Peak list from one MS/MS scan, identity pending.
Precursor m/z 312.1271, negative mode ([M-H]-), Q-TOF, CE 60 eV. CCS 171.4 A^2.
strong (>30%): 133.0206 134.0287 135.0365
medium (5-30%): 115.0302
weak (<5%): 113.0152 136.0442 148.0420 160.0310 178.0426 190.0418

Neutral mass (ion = [M-H]-): 312.1271 + 1.0073 = 313.1344 Da.
10 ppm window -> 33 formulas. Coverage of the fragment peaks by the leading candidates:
C16H16FN5O +1.6 ppm, 97%
C13H17F2N5O2 -2.1 ppm, 96%
C14H21FN3O2P -3.7 ppm, 97%
C15H21ClFN3O -4.3 ppm, 96%
Candidate C16H16FN5O preferred (+1.6 ppm, RDBE 11); candidates such as C14H21FN3O2P achieve the same coverage only with more heteroatom kinds.
Breaking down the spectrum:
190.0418 C9H5FN3O-, loss of C7H10N2
135.0365 C7H4FN2-, loss of C9H11N3O
134.0287 C7H3FN2-, loss of C9H12N3O
133.0206 C7H2FN2-, loss of C9H13N3O
115.0302 C7H3N2-, loss of C9H12FN3O
Q: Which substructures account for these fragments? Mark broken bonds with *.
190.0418 *CN(*)C(=O)c1cc(F)cc2[nH]cnc12
135.0365 *c1cc(F)cc2[nH]cnc12
134.0287 *c1cc(F)cc2[nH]cnc12
133.0206 *c1cc(F)cc2[nH]cnc12
Pretty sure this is Cn1cc(C2CCCN2C(=O)c2cc(F)cc3[nH]cnc23)cn1 - formula checks out as C16H16FN5O.
